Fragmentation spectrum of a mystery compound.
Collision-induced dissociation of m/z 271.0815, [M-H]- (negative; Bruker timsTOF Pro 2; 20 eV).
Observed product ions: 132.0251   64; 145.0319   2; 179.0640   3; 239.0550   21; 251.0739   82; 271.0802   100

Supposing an [M-H]- ion, M works out to 271.0815 + 1.0073 = 272.0888 Da.
10 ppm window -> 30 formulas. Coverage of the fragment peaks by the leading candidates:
C6H17FN6OS2 -0.6 ppm, 100%
C11H11F3N4O +1.0 ppm, 100%
C7H18FN4O2PS +5.8 ppm, 100%
C6H14F2N6O2S +7.6 ppm, 100%
Fragment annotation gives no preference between C11H11F3N4O and C6H17FN6OS2; C11H11F3N4O is the formula (+1.0 ppm, RDBE 7).
Subformula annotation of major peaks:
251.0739 C11H9F2N4O-, loss of hydrogen fluoride (FH)
239.0550 C10H6F3N4-, loss of methanol (CH4O)
Fragment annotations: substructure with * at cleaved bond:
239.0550 *c1ccc(F)cc1CNc1nnc(C(F)F)[nH]1
Correct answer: COc1ccc(F)cc1CNc1nnc(C(F)F)[nH]1 with formula C11H11F3N4O
